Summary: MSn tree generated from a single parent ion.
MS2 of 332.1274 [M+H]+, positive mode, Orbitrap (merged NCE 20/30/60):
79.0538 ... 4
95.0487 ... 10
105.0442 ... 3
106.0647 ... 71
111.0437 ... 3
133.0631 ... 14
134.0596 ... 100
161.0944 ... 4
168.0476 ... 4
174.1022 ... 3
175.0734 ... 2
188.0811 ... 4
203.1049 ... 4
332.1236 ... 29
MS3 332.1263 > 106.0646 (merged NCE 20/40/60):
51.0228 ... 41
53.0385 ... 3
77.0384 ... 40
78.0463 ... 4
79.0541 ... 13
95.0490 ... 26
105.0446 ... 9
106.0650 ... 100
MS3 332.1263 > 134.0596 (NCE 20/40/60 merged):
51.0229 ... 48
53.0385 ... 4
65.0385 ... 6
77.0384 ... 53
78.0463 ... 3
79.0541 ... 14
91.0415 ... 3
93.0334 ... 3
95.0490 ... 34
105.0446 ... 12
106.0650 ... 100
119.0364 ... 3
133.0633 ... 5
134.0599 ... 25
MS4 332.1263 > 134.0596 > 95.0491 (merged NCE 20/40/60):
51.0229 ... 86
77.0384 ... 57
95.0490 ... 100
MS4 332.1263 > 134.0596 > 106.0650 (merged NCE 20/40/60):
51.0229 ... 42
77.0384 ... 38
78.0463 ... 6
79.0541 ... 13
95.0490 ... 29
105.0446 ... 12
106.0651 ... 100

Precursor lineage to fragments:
C21H18NO3+ -(C14H10O3)-> C7H8N+
C21H18NO3+ -(C13H10O2)-> C8H8NO+ -(C2HN)-> C6H7O+
C21H18NO3+ -(C13H10O2)-> C8H8NO+ -(CO)-> C7H8N+
formula: C21H17NO3
smiles: CN(C(=O)Oc1ccc(C(=O)c2ccccc2)cc1)c1ccccc1
